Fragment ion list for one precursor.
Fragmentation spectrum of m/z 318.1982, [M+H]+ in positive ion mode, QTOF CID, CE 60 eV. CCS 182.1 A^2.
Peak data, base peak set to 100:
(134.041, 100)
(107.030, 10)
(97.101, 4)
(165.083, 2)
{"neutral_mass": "317.1903", "fragments": "134.041 C8H5FN+, 107.030 C7H4F+, 97.101 C7H13+", "formula": "C18H24FN3O", "rdbe": "8", "smiles": "CC1CCCCC1NCC(=O)N(C)Cc1cc(C#N)ccc1F"}
